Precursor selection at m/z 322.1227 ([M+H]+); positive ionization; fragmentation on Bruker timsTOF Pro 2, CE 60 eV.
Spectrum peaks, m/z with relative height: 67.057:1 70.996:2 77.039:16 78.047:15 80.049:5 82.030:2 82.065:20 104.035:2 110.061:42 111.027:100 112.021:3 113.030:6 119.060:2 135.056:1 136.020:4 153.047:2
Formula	C15H19N3O3S
Groups	lactam, methoxy, thiophene
Smiles	O=C1CC(c2nc(Cc3ccc(C)s3)no2)CN1CCOC
